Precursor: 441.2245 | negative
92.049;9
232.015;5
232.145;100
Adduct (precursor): [M+HCOO]-
Based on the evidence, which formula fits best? C21H28N6O2
Top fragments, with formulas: 232.145 C13H18N3O-; 92.049 C6H6N-
Determine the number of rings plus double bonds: 11
Enter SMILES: O=C(CN1CCC(NC(=O)NC2CCc3[nH]cnc3C2)CC1)Nc1ccccc1
Instrument: Bruker timsTOF Pro 2
Energy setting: 60 eV
Collision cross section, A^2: 208.8
